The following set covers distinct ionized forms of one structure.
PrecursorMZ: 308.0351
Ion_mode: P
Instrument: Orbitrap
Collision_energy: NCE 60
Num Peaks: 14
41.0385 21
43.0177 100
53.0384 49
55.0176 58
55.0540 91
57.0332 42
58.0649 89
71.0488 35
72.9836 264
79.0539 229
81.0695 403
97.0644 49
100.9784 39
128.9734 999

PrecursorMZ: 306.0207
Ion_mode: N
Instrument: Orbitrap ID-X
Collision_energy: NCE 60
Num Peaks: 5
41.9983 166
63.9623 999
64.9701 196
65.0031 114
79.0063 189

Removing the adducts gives 307.0278 from 308.0351 as [M+H]+, 307.0280 from 306.0207 as [M-H]-.
FORMULA	C11H14ClNO5S
FRAGMENTS	from the [M-H]- precursor, 79.0063 C4HNO-; 65.0031 C4HO-; 64.9701 HO2S-; 63.9623 O2S-; 41.9983 CNO-
SMILES	O=C(NS(=O)(=O)CC1CCCCO1)c1ccc(Cl)o1
